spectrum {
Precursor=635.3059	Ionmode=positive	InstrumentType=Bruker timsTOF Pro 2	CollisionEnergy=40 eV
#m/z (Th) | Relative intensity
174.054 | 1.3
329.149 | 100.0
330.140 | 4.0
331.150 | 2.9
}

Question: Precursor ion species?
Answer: [2M+Na]+
Question: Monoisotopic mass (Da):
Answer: 306.1580
Question: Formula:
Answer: C16H22N2O4
Question: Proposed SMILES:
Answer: CCc1ccnc(C(=O)NCC(C(=O)O)C2CCOCC2)c1
